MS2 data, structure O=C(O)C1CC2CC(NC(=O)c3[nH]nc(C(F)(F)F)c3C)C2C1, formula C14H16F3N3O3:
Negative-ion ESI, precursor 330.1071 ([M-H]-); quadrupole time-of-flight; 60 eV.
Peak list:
S (over 30%) | 79.030 / 129.027
M (5 to 30%) | 109.020
Ion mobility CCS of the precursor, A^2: 179.9
